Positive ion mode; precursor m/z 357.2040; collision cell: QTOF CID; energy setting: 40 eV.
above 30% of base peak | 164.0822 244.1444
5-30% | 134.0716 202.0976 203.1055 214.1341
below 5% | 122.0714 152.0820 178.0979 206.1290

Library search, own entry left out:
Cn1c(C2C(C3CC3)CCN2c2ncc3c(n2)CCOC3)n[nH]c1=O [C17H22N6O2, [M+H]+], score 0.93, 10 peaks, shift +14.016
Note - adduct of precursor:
[M+H]+
Which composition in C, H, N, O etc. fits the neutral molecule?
C18H24N6O2
Parent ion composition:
C18H25N6O2+
Annotated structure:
CCn1c(C2C(C3CC3)CCN2c2ncc3c(n2)CCOC3)n[nH]c1=O
